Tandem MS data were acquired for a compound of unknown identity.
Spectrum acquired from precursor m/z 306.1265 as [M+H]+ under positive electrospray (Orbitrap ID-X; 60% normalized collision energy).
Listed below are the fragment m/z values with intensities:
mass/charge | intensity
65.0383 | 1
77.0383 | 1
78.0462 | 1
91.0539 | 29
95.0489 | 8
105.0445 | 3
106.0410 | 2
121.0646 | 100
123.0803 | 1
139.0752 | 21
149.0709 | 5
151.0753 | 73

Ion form [M+H]+; neutral M computed as 306.1265 - 1.0073 = 305.1192.
Elemental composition C15H19N3O2S (-1.9 ppm, RDBE 8), picked from 22 formulas within 5 ppm.
Taking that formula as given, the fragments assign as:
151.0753 C9H11O2+, loss of C6H9N3S
139.0752 C8H11O2+, loss of C7H9N3S
121.0646 C8H9O+, loss of C7H11N3OS; methoxybenzyl
95.0489 C6H7O+, loss of C9H13N3OS
91.0539 C7H7+, loss of C8H13N3O2S; benzyl/tropylium
Structural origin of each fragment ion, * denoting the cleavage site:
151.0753 *Cc1ccc(OC)cc1OC
139.0752 *c1ccc(OC)cc1OC
This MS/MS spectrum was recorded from COc1ccc(CNc2nc(SC)ncc2C)c(OC)c1, which has the formula C15H19N3O2S.
